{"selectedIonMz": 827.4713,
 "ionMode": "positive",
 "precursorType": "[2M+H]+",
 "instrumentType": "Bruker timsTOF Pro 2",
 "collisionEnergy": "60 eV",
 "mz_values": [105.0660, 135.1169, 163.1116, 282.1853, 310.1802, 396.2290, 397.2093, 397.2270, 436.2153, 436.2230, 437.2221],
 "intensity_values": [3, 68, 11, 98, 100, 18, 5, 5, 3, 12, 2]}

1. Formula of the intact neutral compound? C23H31N3O4
2. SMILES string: NC(=O)C(CO)NC(=O)C(Cc1ccccc1)NC(=O)C12CC3CC(CC(C3)C1)C2
